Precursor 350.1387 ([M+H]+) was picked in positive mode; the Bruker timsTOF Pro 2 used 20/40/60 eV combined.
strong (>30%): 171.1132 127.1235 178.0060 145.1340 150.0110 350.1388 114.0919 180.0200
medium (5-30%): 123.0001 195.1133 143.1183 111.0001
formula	C16H20ClN5O2
smiles	C1CN(C(=O)c2cnnn2-c2ccccc2Cl)CCN1CC(C)O
